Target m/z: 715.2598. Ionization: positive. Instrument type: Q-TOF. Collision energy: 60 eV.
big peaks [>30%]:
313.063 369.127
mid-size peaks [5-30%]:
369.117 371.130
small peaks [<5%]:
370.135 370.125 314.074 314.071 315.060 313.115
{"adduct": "[2M+Na]+", "formula": "C18H22N2O3S"}
